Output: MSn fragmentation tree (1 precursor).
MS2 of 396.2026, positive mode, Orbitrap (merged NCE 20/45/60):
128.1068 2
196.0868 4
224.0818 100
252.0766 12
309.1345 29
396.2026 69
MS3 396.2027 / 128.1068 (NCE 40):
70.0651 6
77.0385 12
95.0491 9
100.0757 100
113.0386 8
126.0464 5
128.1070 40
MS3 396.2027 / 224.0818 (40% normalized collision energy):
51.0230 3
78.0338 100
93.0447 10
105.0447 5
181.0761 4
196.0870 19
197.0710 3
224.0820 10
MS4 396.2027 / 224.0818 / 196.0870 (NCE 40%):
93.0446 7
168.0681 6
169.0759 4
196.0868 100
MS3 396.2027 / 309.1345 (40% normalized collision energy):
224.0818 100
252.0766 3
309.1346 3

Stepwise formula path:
C21H26N5O3+, minus C14H12N4O2 gives C7H14NO+
C21H26N5O3+, minus C8H16N2O2 gives C13H10N3O+, minus CO gives C12H10N3+
C21H26N5O3+, minus C4H9NO gives C17H17N4O2+
Question: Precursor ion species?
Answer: [M+H]+
Question: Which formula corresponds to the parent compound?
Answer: C21H25N5O3
Question: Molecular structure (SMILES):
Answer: O=C(Cn1c(=O)n(-c2ccccc2)c2ncccc21)NCCCN1CCOCC1
Question: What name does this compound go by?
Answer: N-[3-(MORPHOLIN-4-YL)PROPYL]-2-{2-OXO-3-PHENYL-1H,2H,3H-IMIDAZO[4,5-B]PYRIDIN-1-YL}ACETAMIDE
